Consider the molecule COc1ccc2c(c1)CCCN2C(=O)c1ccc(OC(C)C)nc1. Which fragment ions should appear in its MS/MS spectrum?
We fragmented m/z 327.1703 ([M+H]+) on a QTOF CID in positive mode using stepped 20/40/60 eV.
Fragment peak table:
327.171/0.04, 285.124/1.00, 253.098/0.09, 240.093/0.04, 162.092/0.17, 149.084/0.06
148.076/0.05, 147.068/0.04, 124.040/0.14, 122.024/0.10, 95.037/0.04
CCS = 182.8
